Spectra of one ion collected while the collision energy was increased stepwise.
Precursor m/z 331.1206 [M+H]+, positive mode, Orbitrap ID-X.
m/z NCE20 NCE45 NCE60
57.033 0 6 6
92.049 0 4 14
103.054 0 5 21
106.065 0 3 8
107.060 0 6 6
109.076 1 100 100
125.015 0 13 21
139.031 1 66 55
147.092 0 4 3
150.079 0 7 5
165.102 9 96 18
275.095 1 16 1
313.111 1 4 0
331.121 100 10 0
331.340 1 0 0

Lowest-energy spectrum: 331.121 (C18H20ClN2O2+) on top. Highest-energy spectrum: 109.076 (C6H9N2+) on top.
Which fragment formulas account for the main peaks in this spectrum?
275.095 C15H16ClN2O+, 165.102 C9H13N2O+, 139.031 C8H8Cl+, 125.015 C7H6Cl+, 109.076 C6H9N2+, 103.054 C8H7+, 92.049 C6H6N+
Which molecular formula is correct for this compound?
C18H19ClN2O2
SMILES:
CCC(=O)Nc1ccc(NC(=O)CCc2ccccc2Cl)cc1
